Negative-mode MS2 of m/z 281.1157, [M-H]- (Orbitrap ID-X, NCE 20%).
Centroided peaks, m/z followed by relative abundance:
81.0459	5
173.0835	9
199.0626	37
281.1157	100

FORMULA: C14H14N6O
RDBE: 11
GROUPS: amide, benzene ring, pyrazole
SMILES: c1c(NC(=O)c2cnn(C)c2)cccc1-c1n[nH]c(C)n1
